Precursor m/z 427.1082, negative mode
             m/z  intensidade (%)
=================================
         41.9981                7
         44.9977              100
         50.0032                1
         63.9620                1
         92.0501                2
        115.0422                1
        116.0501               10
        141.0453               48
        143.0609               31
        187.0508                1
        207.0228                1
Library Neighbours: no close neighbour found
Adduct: [M+HCOO]-
Formula: C19H18N4O3S
Smiles: NC(=O)C1CCN(S(=O)(=O)c2cnn(-c3ccccc3)c2)c2ccccc21
Instrument: Orbitrap ID-X
Collision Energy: NCE 60
